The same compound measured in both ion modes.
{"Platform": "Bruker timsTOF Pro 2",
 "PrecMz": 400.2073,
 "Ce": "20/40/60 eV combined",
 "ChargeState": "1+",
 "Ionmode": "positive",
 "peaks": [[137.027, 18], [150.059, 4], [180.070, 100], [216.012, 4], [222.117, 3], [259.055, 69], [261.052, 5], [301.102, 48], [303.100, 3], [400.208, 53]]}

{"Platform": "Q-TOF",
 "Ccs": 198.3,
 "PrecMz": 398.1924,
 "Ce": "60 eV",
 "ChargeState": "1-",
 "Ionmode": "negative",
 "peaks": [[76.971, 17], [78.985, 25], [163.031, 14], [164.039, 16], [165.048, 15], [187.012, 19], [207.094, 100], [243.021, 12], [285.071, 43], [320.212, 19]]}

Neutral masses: 399.2000 from 400.2073 as [M+H]+; 399.1997 from 398.1924 as [M-H]-.
Question: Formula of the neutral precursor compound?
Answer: C19H30FN3O3S
Question: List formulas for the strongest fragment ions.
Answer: from the [M-H]- precursor, 320.212 C18H27FN3O-, 285.071 C12H14FN2O3S-, 207.094 C11H12FN2O-, 187.012 C7H6FNO2S-, 78.985 CH3O2S-
Question: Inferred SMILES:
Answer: CC(C)N(CCN1CCCCCC1)C(=O)c1ccc(F)c(NS(C)(=O)=O)c1
